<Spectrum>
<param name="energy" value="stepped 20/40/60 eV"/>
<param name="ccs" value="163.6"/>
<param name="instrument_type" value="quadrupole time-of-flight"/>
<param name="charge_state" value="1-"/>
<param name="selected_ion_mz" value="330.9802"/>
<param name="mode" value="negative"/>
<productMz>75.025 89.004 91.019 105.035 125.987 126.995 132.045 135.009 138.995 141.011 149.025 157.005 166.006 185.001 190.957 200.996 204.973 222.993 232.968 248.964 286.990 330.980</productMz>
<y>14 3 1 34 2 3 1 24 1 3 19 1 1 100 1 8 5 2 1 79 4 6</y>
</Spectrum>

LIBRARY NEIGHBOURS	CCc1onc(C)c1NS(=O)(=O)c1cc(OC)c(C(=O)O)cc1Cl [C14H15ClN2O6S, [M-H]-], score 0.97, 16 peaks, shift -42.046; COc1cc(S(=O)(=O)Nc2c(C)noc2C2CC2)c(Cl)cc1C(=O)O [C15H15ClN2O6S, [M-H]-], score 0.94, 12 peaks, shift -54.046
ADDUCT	[M-H]-
NEUTRAL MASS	331.9870
CANDIDATE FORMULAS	C11H9ClN2O6S (+1.5 ppm), C12H5ClN6O2S (-2.5 ppm), C9H12Cl2FN2O4P (-6.3 ppm), C10HF5N6S (-8.7 ppm), C5H13Cl2F2N4O2PS (+9.9 ppm); 108 CHNOPSFCl formulas within 10 ppm
FORMULA	C11H9ClN2O6S
NAME	5-chloro-2-methoxy-4-[(1,2-oxazol-4-yl)sulfamoyl]benzoic acid
SMILES	COc1cc(S(=O)(=O)Nc2cnoc2)c(Cl)cc1C(=O)O
